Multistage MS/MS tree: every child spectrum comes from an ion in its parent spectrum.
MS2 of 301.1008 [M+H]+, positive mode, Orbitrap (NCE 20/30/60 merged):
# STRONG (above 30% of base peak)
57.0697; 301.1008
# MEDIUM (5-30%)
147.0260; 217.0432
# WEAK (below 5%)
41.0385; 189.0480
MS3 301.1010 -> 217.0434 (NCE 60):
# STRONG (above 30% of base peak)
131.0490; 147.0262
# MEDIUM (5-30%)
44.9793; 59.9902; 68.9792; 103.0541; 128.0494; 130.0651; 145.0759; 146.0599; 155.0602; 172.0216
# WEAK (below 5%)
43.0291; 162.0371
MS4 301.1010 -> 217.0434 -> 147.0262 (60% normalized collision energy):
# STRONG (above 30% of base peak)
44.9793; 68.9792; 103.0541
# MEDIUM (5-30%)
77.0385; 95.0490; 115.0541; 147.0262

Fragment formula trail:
C16H17N2O2S+ -(C5H8O)-> C11H9N2OS+
{"formula": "C16H16N2O2S", "smiles": "CC(C)(C)C(=O)Nc1nc(-c2cc3ccccc3o2)cs1"}
